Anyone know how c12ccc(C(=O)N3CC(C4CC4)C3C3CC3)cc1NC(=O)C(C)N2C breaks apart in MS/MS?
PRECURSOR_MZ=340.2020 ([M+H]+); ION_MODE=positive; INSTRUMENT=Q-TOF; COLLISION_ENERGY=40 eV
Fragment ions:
intense, 30-100%:
203.0826
moderate, 5-30%:
160.0641,175.0873
